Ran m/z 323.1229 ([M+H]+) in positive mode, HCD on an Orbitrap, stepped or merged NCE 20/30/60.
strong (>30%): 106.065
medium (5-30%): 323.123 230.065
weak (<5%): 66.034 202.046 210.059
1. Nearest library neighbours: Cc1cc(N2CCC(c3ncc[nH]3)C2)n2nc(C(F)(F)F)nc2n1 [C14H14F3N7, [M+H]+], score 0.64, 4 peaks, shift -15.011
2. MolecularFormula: C14H13F3N6
3. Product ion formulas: 230.065 C8H7F3N5+, 106.065 C7H8N+
4. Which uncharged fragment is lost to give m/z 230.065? C6H7N
5. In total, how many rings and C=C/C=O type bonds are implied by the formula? 10
6. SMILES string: CN(CCc1ccncc1)c1ccc2nnc(C(F)(F)F)n2n1
